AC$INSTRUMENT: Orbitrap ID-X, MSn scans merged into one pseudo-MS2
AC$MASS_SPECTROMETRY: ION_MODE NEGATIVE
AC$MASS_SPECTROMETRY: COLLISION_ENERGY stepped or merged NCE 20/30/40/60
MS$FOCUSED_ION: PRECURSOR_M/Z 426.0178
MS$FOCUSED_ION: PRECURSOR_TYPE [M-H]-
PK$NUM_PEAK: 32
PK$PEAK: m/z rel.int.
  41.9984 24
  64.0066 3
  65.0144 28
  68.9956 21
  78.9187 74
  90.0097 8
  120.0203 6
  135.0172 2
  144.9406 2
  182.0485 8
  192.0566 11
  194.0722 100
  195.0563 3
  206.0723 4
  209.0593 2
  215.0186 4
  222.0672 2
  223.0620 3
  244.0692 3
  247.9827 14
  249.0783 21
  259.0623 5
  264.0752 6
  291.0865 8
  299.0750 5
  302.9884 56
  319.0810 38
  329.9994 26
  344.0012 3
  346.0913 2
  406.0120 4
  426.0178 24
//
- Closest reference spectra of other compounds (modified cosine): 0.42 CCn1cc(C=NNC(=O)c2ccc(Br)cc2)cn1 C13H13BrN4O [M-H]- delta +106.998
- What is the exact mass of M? 427.0256
- Empirical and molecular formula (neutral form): C16H13BrF3N5O
- Precursor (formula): C16H12BrF3N5O-
- What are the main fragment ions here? 329.9994 C13H9BrN5O-; 319.0810 C15H10F3N4O-; 302.9884 C12H8BrN4O-; 78.9187 Br-; 65.0144 C3HN2-
- Diagnostic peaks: 78.9187 = bromide, 41.9984 = cyanate
- Detected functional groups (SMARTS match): amide; nitrile; benzene ring; pyrazole; trifluoromethyl; aryl bromide
- SMILES: Brc1c(C(=O)NCC#N)nn2c1NC(c1ccccc1)CC2C(F)(F)F
